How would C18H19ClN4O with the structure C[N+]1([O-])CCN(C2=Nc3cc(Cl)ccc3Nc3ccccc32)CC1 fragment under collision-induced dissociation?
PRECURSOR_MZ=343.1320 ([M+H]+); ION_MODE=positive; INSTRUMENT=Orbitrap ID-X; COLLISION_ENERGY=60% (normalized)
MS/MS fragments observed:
56.0495 11 C3H6N+
74.0600 8 C3H8NO+
82.0651 11 C5H8N+
181.0763 12 C12H9N2+
192.0685 100 C13H8N2+
208.0874 11 C13H10N3+
215.0377 11 C12H8ClN2+
227.0377 38 C13H8ClN2+
239.0376 11 C14H8ClN2+
240.0455 5
243.0564 35
256.0642 15 C14H11ClN3+
